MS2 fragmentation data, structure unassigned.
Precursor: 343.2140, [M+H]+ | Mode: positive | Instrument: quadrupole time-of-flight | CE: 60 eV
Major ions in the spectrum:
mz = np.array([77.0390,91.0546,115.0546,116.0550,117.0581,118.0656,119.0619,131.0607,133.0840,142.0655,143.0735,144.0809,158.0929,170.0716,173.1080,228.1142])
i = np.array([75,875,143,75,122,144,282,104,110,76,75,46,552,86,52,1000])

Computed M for [M+H]+: 343.2140 - 1.0073 = 342.2067
There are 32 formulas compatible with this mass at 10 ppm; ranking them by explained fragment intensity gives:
C19H26N4O2 +3.4 ppm, 88%
C12H23FN10O +7.9 ppm, 79%
C14H27ClN8 +5.9 ppm, 58%
Top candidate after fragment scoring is C19H26N4O2 at +3.4 ppm with RDBE 9.
Main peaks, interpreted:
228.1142 C13H14N3O+, loss of C6H13NO
170.0716 C10H8N3+, loss of C9H19NO2
91.0546 C7H7+, loss of C12H20N4O2; benzyl/tropylium
77.0390 C6H5+, loss of C13H22N4O2; phenyl
Here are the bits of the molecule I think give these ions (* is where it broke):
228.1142 *C(=O)c1nc(C)n(-c2ccccc2C(C)C)n1
77.0390 *c1ccccc1*
The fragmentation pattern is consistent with C1OCCCC1(C)NC(=O)c1nc(C)n(-c2ccccc2C(C)C)n1, formula C19H26N4O2.
